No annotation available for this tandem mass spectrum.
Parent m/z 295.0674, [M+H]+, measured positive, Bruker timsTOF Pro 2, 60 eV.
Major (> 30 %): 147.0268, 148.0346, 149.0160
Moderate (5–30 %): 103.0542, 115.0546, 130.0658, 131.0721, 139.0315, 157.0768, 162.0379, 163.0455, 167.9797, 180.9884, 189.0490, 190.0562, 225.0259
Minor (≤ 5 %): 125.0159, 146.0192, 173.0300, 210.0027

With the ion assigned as [M+H]+, the free molecule has mass 295.0674 - 1.0073 = 294.0601.
62 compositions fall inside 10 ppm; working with C14H15ClN2OS (+2.6 ppm; RDBE 8).
Peak-by-peak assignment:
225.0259 C10H10ClN2S+, loss of C4H6O
190.0562 C10H10N2S+, loss of C4H6ClO
189.0490 C10H9N2S+, loss of C4H7ClO
173.0300 C10H7NS+, loss of C4H9ClNO
125.0159 C7H6Cl+, loss of C7H10N2OS; chlorobenzyl
Observed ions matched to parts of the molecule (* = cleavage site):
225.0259 *Nc1nc(-c2ccc(Cl)cc2)c(C)s1
190.0562 *Nc1nc(-c2ccc(*)cc2)c(C)s1
189.0490 *Nc1nc(-c2ccc(*)cc2)c(C)s1
173.0300 *c1ccc(-c2nc(*)sc2C)cc1
The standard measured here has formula C14H15ClN2OS and structure Clc1ccc(-c2nc(NC(=O)C(C)C)sc2C)cc1.
